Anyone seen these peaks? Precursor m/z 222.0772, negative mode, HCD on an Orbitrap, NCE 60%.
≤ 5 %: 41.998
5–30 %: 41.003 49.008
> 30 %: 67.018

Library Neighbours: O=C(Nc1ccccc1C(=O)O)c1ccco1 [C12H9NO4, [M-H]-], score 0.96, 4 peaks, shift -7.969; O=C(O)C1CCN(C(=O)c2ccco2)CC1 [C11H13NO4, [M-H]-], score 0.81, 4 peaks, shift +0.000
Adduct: [M-H]-
Candidate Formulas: C11H13NO4 (+0.1 ppm), C9H15F2NOS (+1.1 ppm), C6H14ClN5O2 (+3.9 ppm)
Formula: C11H13NO4
Fragments: 67.018 C4H3O-; 49.008 C4H-; 41.003 C2HO-
Groups: carboxylic acid; amide; piperidine; furan
Smiles: O=C(O)C1CCCN(C(=O)c2ccco2)C1
